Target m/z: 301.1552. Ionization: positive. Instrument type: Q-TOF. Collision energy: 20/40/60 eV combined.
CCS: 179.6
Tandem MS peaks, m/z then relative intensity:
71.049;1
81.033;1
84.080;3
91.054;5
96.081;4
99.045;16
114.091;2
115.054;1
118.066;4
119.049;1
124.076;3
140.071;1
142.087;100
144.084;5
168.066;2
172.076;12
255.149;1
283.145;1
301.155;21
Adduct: [M+H]+
Formula: C17H20N2O3
Smiles: Cc1ccc(-c2cc(CN3CCCC(C(=O)O)C3)on2)cc1
